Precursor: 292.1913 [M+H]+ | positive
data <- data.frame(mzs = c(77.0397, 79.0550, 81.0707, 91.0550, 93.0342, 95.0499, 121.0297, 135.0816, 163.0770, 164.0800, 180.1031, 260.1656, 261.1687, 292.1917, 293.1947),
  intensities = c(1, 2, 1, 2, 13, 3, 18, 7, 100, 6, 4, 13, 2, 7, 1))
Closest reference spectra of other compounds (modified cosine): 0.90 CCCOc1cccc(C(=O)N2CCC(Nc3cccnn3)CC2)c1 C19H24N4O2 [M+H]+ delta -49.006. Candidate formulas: C17H25NO3 (+2.0 ppm), C10H22FN7O2 (+7.3 ppm), C14H29NO3S (-9.6 ppm); 9 CHNOPSFCl formulas within 10 ppm. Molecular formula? C17H25NO3. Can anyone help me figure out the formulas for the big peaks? 163.0770 C10H11O2+, 121.0297 C7H5O2+, 93.0342 C6H5O+. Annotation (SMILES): CCCOc1cccc(C(=O)NCC2(COC)CCC2)c1. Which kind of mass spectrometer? Bruker timsTOF Pro 2. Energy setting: 20/40/60 eV combined. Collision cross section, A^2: 175.6.
